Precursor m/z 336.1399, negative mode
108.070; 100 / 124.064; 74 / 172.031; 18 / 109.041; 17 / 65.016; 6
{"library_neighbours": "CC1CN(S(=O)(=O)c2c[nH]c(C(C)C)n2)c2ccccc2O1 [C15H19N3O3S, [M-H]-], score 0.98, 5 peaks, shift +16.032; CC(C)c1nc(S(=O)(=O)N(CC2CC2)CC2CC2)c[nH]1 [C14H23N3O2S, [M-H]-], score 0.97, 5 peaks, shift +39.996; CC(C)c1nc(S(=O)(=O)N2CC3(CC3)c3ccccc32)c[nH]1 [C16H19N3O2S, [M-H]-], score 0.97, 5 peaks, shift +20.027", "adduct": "[M-H]-", "formula": "C16H23N3O3S", "fragments": "172.031 C6H8N2O2S-, 108.070 C6H8N2-, 65.016 C3HN2-", "name": "N-(2-hydroxybutyl)-N-phenyl-2-(propan-2-yl)-1H-imidazole-4-sulfonamide", "smiles": "CCC(O)CN(c1ccccc1)S(=O)(=O)c1c[nH]c(C(C)C)n1", "instrument": "Bruker timsTOF Pro 2", "collision_energy": "40 eV", "ccs": "176.4"}
